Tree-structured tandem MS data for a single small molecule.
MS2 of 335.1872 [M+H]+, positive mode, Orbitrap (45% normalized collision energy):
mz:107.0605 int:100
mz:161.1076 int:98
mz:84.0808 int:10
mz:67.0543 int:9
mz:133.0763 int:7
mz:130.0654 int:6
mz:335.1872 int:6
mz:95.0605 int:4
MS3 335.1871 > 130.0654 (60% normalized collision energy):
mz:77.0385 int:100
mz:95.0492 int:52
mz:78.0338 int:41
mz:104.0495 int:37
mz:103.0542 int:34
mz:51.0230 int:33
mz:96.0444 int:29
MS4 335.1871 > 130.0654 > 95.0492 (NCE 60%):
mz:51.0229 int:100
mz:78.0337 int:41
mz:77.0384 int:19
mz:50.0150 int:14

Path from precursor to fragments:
C20H23N4O+ -(C11H15N3O)-> C9H8N+
Which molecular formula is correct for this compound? C20H22N4O
Give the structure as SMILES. N#Cc1ccc(CCC(=O)NCC2CCCN2c2ccccn2)cc1
